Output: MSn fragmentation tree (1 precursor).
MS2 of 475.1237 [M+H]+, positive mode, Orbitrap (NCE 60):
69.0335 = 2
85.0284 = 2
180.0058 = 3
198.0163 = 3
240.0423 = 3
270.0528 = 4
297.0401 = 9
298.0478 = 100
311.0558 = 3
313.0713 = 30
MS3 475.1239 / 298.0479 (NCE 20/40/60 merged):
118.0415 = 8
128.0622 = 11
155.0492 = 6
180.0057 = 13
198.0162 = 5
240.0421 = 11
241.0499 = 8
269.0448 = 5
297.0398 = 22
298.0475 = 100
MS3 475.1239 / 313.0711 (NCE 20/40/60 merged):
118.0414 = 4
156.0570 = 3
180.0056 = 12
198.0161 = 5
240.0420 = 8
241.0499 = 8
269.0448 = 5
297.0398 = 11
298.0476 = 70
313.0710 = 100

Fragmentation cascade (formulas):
C23H23O11+, minus C7H13O5 gives C16H10O6+
C23H23O11+, minus C6H10O5 gives C17H13O6+
Q: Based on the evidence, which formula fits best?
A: C23H22O11
Q: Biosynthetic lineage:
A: Shikimates and Phenylpropanoids > Isoflavonoids > Isoflavones
Q: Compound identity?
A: 5-Methoxy-4'-(beta-D-glucopyranosyloxy)-6,7-(methylenedioxy)isoflavone
Q: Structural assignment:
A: COc1c2c(cc3occ(-c4ccc(OC5OC(CO)C(O)C(O)C5O)cc4)c(=O)c13)OCO2
